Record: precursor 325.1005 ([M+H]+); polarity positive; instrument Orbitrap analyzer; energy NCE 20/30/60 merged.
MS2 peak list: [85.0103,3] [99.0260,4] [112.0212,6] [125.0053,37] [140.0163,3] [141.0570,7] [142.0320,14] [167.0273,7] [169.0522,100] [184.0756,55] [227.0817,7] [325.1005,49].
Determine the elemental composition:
C18H16N2O2S
SMILES:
COc1ccc(C=NNC(=O)c2sccc2C)c2ccccc12
